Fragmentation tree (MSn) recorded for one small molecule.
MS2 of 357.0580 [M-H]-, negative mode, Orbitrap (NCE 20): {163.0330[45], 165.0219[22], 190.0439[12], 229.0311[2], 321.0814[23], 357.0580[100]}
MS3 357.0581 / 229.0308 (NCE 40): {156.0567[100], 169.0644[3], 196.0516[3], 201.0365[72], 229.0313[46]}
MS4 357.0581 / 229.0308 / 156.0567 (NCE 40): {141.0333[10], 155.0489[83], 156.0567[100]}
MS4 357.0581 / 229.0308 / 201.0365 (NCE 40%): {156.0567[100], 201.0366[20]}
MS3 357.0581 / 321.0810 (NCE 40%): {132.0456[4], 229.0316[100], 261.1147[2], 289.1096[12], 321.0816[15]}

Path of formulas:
C17H14ClN4OS-, minus ClH gives C17H13N4OS-
- Formula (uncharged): C17H15ClN4OS
- Structure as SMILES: Cc1ccnc(Nc2ncc(C(=O)Nc3c(C)cccc3Cl)s2)c1
